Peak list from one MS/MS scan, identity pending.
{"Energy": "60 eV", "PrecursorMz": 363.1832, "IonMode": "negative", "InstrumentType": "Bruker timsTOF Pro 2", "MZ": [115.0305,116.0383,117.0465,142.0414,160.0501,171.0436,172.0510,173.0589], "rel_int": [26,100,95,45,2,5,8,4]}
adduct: [M-H]-
neutral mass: 364.1899
precursor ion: C21H23N4O2-
fragments: 142.0414 C8H4N3-; 117.0465 C7H5N2-; 116.0383 C7H4N2-
formula: C21H24N4O2
rdbe: 12
groups: amide; benzene ring; pyridine
smiles: CCCc1ccc(C(C)N(CC(N)=O)C(=O)c2ccc3cc[nH]c3n2)cc1
